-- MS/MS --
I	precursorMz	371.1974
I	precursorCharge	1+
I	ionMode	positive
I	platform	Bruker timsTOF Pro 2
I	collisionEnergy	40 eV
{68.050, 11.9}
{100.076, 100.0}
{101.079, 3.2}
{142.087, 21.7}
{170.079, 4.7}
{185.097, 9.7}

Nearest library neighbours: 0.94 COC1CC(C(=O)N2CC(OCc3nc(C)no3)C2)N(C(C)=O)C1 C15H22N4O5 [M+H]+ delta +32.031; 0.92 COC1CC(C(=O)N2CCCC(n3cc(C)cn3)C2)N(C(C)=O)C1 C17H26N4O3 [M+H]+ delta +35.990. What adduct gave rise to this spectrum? [M+H]+. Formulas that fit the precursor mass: C21H26N2O4 (+2.3 ppm), C18H30ClF3O2 (+4.0 ppm), C22H27FN2S (+6.0 ppm), C21H27ClN4 (-6.2 ppm), C20H29F2O2P (+7.6 ppm); 59 CHNOPSFCl formulas within 10 ppm. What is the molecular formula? C21H26N2O4. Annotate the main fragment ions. 185.097 C13H13O+; 142.087 C7H12NO2+; 100.076 C5H10NO+; 68.050 C4H6N+. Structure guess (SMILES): COc1ccc2ccccc2c1CCNC(=O)C1CC(OC)CN1C(C)=O. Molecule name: (2R,4S)-1-acetyl-4-methoxy-N-[2-(2-methoxynaphthalen-1-yl)ethyl]pyrrolidine-2-carboxamide.
